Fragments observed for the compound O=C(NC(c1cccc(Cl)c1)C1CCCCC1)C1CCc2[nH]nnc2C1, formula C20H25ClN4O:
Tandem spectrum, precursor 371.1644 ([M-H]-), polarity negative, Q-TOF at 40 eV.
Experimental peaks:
- big peaks, > 30 %: 288.079; 371.166
- mid-size peaks, 5–30 %: 94.066; 120.056; 207.046; 260.073; 276.117; 290.131
- small peaks, ≤ 5 %: 92.051; 111.001; 193.029; 259.156
